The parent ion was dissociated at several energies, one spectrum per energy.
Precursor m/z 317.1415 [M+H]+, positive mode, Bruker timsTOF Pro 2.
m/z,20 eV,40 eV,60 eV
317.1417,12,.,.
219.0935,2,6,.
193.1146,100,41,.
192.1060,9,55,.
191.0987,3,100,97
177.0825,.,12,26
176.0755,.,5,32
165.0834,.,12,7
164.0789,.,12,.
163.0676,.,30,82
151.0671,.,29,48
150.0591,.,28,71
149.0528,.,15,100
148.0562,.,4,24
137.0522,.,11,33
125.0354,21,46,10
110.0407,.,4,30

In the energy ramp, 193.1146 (C11H14FN2+) starts as the base peak and 149.0528 (C8H6FN2+) ends as it.
formula: C16H17FN4O2
smiles: Cc1nnc(CC(=O)N2CCN(C3CC3)c3ccc(F)cc32)o1
